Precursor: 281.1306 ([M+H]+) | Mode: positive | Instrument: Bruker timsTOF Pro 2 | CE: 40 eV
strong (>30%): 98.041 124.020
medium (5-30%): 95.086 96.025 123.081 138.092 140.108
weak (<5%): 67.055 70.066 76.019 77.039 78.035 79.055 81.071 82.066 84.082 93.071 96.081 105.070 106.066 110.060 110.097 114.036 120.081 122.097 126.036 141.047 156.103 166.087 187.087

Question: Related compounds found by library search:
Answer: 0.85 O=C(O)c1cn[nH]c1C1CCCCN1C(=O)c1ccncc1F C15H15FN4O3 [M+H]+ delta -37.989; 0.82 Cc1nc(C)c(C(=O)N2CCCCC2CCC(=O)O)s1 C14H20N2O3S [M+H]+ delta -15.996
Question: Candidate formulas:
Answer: C14H17FN2O3 (+3.6 ppm), C22H16 (-6.7 ppm), C17H16N2O2 (+7.7 ppm), C11H21FN2O3S (-8.5 ppm); 25 CHNOPSFCl formulas within 10 ppm
Question: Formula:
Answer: C14H17FN2O3
Question: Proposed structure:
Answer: O=C(O)CCC1CCCCN1C(=O)c1ccncc1F
